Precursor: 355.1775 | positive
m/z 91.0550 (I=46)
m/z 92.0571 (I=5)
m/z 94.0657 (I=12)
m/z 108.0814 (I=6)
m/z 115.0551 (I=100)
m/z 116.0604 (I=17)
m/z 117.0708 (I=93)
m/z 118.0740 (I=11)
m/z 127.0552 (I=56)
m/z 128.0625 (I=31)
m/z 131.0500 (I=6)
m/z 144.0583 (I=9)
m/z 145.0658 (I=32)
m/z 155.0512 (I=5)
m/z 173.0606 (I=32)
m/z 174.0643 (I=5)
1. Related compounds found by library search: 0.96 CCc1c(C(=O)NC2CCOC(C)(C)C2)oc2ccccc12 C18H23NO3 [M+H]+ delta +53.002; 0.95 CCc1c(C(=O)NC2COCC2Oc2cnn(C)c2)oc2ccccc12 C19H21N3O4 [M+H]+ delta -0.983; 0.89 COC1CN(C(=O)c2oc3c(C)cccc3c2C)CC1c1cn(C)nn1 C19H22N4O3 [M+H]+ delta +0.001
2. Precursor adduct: [M+H]+
3. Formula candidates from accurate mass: C12H22N10OS (+1.0 ppm), C19H22N4O3 (+2.9 ppm), C11H26N6O5S (+4.8 ppm); 52 CHNOPSFCl formulas within 10 ppm
4. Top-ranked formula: C19H22N4O3
5. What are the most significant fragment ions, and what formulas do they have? 127.0552 C10H7+; 117.0708 C9H9+; 115.0551 C9H7+
6. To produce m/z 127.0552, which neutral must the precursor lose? C9H16N4O3
7. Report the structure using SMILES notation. CCc1c(C(=O)N2CC(OC)C(c3cn(C)nn3)C2)oc2ccccc12
8. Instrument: Bruker timsTOF Pro 2
9. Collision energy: 60 eV
10. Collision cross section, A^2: 185.2
